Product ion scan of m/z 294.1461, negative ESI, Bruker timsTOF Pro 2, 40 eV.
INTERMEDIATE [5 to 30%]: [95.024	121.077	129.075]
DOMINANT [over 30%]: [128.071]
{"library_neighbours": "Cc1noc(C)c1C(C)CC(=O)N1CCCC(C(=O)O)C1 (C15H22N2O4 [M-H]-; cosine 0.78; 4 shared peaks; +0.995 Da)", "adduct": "[M-H]-", "neutral_mass": "295.1532", "candidate_formulas": "C14H21N3O4 (+0.6 ppm), C17H20F3N (-4.8 ppm), C14H24ClF2NO (+6.5 ppm), C14H21F4NO (-8.6 ppm); 19 CHNOPSFCl formulas within 10 ppm", "formula": "C14H21N3O4", "rdbe": "6", "smiles": "CC(C)c1noc(CCC(=O)N2CCCC(C(=O)O)C2)n1"}
